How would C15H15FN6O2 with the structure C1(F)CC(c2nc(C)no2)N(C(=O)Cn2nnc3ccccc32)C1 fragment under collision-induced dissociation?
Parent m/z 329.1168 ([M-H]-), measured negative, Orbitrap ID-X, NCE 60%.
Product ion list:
41.998   100 (CNO-); 66.034   24; 118.040   23; 102.034   11; 91.029   7; 92.050   7; 117.045   3 (C7H5N2-)
